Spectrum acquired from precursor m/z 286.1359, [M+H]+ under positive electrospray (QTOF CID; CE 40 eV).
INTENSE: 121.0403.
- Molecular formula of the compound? C16H16FN3O
- Identify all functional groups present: urea; benzene ring; pyridine; pyrrolidine; aryl fluoride
- Structure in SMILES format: O=C(Nc1cccnc1)N1CCC(c2cccc(F)c2)C1
